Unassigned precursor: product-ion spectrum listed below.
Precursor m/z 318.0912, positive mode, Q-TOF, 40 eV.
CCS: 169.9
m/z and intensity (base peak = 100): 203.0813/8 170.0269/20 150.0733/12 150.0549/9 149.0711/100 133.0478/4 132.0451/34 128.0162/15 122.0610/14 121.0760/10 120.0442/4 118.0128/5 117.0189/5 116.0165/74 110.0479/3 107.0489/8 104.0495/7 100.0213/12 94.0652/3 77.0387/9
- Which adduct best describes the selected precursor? [M+H]+
- Formula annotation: C15H15N3O3S
- Predicted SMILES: Cc1csc(=O)n1CCc1nc(COc2ccccc2)no1
